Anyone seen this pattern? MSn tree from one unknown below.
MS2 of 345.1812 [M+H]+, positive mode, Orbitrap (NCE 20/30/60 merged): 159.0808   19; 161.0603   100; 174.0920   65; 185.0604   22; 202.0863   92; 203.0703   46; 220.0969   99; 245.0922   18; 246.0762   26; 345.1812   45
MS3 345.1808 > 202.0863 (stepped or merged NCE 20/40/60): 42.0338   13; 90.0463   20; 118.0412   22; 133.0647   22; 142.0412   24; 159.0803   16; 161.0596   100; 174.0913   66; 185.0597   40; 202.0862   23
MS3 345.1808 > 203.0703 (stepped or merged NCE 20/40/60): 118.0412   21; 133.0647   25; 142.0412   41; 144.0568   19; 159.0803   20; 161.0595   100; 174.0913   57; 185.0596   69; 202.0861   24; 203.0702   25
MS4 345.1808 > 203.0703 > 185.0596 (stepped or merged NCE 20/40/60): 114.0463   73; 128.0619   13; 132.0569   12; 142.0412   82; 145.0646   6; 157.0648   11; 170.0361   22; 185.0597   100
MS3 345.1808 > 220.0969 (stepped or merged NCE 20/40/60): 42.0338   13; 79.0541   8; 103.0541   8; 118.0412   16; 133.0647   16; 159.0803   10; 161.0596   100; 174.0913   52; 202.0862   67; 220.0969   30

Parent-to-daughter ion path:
C19H25N2O4+ -(C7H13NO2)-> C12H12NO2+
C19H25N2O4+ -(C7H14N2O)-> C12H11O3+ -(H2O)-> C12H9O2+
C19H25N2O4+ -(C7H11NO)-> C12H14NO3+
{"formula": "C19H24N2O4", "smiles": "COc1ccc(C2NC(=O)NC(C)=C2C(=O)OC2CCCC2C)cc1"}
